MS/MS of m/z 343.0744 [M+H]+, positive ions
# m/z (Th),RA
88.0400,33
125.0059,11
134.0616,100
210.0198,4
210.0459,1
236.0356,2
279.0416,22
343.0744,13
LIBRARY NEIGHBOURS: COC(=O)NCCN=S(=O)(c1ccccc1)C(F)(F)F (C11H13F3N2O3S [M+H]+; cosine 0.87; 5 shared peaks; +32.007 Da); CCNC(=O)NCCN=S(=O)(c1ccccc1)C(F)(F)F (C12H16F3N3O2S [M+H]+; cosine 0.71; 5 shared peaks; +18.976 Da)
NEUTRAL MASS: 342.0661
FORMULA: C12H14F4N2O3S
PRECURSOR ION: C12H15F4N2O3S+
SMILES: O=C(NCCN=S(=O)(c1ccccc1)C(F)(F)F)OCCF
NAME: 2-fluoroethyl N-(2-{[oxo(phenyl)(trifluoromethyl)-lambda6-sulfanylidene]amino}ethyl)carbamate
INSTRUMENT: Bruker timsTOF Pro 2
COLLISION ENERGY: 20 eV
CCS: 162.4
